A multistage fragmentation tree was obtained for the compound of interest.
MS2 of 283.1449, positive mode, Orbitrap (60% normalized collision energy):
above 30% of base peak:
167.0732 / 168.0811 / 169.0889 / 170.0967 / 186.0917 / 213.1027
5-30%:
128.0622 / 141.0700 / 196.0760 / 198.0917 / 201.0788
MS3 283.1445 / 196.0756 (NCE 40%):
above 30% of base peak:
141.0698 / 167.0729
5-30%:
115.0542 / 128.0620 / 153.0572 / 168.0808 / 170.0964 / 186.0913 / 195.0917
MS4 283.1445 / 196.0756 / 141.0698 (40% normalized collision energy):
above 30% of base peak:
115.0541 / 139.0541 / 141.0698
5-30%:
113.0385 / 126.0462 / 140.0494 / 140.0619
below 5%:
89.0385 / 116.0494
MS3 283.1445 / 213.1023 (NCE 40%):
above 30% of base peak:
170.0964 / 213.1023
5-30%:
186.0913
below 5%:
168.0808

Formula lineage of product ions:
C17H19N2O2+, minus C4H9NO gives C13H10NO+, minus C2HNO gives C11H9+
C17H19N2O2+, minus C4H6O gives C13H13N2O+
Adduct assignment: [M+H]+. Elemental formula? C17H18N2O2. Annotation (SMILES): Cc1cccc(-c2cncc(C(=O)NC3CCOC3)c2)c1.
